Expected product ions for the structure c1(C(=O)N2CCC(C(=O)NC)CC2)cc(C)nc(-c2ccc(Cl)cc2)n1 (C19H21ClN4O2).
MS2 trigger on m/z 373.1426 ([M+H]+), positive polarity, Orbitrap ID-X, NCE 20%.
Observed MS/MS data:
m/z|相対強度|帰属
82.0650|28|C5H8N+
125.1072|30|C7H13N2+
314.1056|12|C17H17ClN3O+
342.1001|11|C18H17ClN3O2+
373.1420|100|C19H22ClN4O2+
